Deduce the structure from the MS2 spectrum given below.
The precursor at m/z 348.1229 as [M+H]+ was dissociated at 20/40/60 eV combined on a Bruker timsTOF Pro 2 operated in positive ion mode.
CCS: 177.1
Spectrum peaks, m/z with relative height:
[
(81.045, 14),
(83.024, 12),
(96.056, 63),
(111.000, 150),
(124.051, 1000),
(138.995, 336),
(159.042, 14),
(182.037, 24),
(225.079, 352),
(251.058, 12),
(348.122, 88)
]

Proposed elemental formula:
C16H18ClN5O2
Structure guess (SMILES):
Cn1nccc1NC(=O)N1CCN(C(=O)c2cccc(Cl)c2)CC1
